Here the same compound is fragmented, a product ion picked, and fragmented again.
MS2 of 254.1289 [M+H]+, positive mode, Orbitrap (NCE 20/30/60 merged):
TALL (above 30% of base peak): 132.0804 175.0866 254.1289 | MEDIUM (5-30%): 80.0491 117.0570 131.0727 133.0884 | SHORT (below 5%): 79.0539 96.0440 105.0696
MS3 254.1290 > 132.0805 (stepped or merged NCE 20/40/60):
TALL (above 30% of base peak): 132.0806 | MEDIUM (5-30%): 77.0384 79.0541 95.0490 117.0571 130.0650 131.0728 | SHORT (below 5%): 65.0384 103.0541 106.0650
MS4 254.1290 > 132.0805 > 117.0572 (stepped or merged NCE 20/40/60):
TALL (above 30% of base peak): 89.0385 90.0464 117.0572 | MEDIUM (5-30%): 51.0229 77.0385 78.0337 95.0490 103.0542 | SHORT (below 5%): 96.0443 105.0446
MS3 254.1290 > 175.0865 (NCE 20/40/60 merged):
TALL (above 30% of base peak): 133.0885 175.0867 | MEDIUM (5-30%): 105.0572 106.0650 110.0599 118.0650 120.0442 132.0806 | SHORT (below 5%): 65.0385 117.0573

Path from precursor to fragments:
C15H16N3O+ -(C6H6N2O)-> C9H10N+ -(CH3)-> C8H7N+
C15H16N3O+ -(C5H5N)-> C10H11N2O+
- Which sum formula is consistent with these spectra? C15H15N3O
- Annotation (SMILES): O=C(NCc1ccc(C2CC2)nc1)c1ccccn1
